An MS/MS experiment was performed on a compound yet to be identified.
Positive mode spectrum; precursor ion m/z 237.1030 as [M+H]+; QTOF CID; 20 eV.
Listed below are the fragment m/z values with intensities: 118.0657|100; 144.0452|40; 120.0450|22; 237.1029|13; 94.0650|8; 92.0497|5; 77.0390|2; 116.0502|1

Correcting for [M+H]+, the parent compound comes out at 237.1030 - 1.0073 = 236.0957 Da.
12 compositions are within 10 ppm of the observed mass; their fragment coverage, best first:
C12H13FN2O2 -1.6 ppm, 96%
C15H12N2O +3.2 ppm, 96%
C7H14ClFN6 +2.0 ppm, 84%
C8H9FN8 +9.8 ppm, 65%
C10H12F4N2 +8.7 ppm, 4%
Parsimony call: C15H12N2O (+3.2 ppm, RDBE 11) beats C12H13FN2O2, which covers the fragments equally but needs more heteroatom kinds.
Proposed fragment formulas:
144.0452 C9H6NO+, loss of C6H7N
120.0450 C7H6NO+, loss of C8H7N
118.0657 C8H8N+, loss of C7H5NO
94.0650 C6H8N+, loss of C9H5NO
92.0497 C6H6N+, loss of C9H7NO
Which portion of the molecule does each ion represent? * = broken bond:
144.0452 *C(=O)c1cc2ccccc2[nH]1
120.0450 *C(=O)Nc1ccccc1
118.0657 *c1cc2ccccc2[nH]1
94.0650 *Nc1ccccc1
Q: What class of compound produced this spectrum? Benzene and substituted derivatives
The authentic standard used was N-Phenyl-1H-indole-2-carboxamide, C15H12N2O, SMILES O=C(Nc1ccccc1)c1cc2ccccc2[nH]1.
